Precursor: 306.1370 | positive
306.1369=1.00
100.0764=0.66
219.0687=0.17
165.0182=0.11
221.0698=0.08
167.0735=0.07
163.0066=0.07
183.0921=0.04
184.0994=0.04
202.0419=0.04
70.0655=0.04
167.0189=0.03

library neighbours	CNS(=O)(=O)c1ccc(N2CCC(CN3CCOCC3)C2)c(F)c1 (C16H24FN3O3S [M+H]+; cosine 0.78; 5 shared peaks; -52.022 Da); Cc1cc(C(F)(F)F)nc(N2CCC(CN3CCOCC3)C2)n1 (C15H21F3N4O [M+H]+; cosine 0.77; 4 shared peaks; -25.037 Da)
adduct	[M+H]+
candidate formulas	C16H20ClN3O (+0.8 ppm), C14H16FN5O2 (+3.0 ppm), C9H22F2N3O4P (-6.1 ppm), C12H24N3O2PS (-9.7 ppm); 30 CHNOPSFCl formulas within 10 ppm
formula	C16H20ClN3O
neutral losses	C4H9NO (morpholine) to 219.0687
smiles	C1(CN2CCOCC2)CCN(c2ccc(Cl)cc2C#N)C1
name	5-chloro-2-{3-[(morpholin-4-yl)methyl]pyrrolidin-1-yl}benzonitrile
instrument	Bruker timsTOF Pro 2
collision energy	stepped 20/40/60 eV
ccs	166.9
